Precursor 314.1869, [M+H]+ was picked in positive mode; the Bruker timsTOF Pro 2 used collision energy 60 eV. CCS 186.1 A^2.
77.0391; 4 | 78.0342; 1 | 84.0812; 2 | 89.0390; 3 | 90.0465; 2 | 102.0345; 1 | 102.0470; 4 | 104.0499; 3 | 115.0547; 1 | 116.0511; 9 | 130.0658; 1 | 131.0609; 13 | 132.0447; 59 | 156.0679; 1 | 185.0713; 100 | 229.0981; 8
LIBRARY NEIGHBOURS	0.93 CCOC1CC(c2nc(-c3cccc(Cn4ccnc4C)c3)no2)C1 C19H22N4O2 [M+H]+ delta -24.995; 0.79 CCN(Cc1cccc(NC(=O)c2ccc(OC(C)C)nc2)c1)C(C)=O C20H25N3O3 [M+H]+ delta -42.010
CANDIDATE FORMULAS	C18H23N3O2 (+1.9 ppm), C13H24ClN7 (+4.6 ppm), C12H28ClN3O4 (+8.9 ppm), C16H22F3N3 (+9.7 ppm); 26 CHNOPSFCl formulas within 10 ppm
FORMULA	C18H23N3O2
PRECURSOR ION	C18H24N3O2+
FRAGMENTS	229.0981 C13H13N2O2+; 185.0713 C11H9N2O+; 131.0609 C8H7N2+; 116.0511 C8H6N+; 104.0499 C7H6N+; 102.0470 C8H6+; 89.0390 C7H5+; 77.0391 C6H5+
DIAGNOSTIC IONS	84.0812 = tetrahydropyridinium (piperidine type), 77.0391 = phenyl
SMILES	OC1CC(c2nc(-c3cccc(CN4CCCCC4)c3)no2)C1
NAME	(1s,3s)-3-(3-{3-[(piperidin-1-yl)methyl]phenyl}-1,2,4-oxadiazol-5-yl)cyclobutan-1-ol
